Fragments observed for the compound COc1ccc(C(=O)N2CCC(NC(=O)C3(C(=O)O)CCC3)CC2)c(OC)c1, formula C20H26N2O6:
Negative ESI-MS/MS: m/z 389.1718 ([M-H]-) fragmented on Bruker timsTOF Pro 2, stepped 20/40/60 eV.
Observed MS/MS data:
345.1827 100 C19H25N2O4-
98.0616 25 C5H8NO-
152.1081 13 C9H14NO-
180.0668 9 C9H10NO3-
389.1732 8 C20H25N2O6-
97.0664 7 C6H9O-
181.1343 5 C10H17N2O-
163.0395 4 C9H7O3-
124.0769 3 C7H10NO-
148.0161 3 C8H4O3-
CCS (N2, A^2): 199.9
